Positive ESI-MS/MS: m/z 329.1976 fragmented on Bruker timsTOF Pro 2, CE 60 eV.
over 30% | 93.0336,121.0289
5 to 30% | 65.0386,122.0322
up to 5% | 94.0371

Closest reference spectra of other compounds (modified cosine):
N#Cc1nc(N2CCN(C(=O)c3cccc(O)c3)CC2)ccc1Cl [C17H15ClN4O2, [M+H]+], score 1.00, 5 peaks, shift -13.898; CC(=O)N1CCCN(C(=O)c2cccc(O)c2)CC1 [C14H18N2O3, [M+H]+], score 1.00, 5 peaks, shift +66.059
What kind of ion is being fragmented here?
[M+H]+
Formula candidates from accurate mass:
C11H24N10S (-0.9 ppm), C18H24N4O2 (+1.2 ppm), C17H29ClN2O2 (-4.4 ppm), C11H21FN10O (+5.9 ppm), C11H29N4O5P (+8.4 ppm); 31 CHNOPSFCl formulas within 10 ppm
Elemental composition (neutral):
C18H24N4O2
Molecular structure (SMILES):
c1(OCCC)ccc(C(=O)N2CCCC(c3nncn3C)C2)cc1
